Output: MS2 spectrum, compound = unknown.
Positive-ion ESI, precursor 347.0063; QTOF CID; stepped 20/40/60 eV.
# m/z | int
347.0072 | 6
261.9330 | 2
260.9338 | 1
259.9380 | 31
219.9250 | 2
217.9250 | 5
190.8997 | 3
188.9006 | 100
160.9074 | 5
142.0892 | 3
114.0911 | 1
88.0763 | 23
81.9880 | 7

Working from [M+H]+: M = 347.0063 - 1.0073 = 345.9990 Da.
Elemental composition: C12H15BrN2O3S, +1.0 ppm, RDBE 6.
Formulas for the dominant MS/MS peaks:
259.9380 C8H7BrNO2S+, loss of morpholine (C4H9NO)
188.9006 C5H2BrOS+, loss of C7H14N2O2
160.9074 C4H2BrS+, loss of C8H14N2O3
88.0763 C4H10NO+, loss of C8H6BrNO2S
81.9880 C4H2S+, loss of C8H14BrN2O3
What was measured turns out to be N(CCC(=O)N1CCOCC1)C(=O)c1csc(Br)c1, i.e. C12H15BrN2O3S.
